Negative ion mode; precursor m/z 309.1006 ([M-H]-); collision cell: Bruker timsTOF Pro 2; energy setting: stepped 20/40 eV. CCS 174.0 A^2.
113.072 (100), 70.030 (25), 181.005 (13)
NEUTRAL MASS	310.1084
CANDIDATE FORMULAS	C15H19ClN2O3 (-1.8 ppm), C12H22O7S (-2.4 ppm), C8H16ClFN8O2 (+3.2 ppm), C11H20FN2O5P (-4.9 ppm); 45 CHNOPSFCl formulas within 10 ppm
FORMULA	C15H19ClN2O3
FRAGMENTS	113.072 C5H9N2O-, 70.030 C3H4NO-
SMILES	COC(=O)CC(NC(=O)C1CCNC1)c1ccc(Cl)cc1
